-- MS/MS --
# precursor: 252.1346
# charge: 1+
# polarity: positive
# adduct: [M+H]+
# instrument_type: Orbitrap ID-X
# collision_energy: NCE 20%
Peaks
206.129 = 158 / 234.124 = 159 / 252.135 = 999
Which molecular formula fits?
C12H17N3O3
Main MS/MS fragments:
234.124 C12H16N3O2+, 206.129 C11H16N3O+
Elucidated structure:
COc1cc(C)nc(N2CCCC(C(=O)O)C2)n1
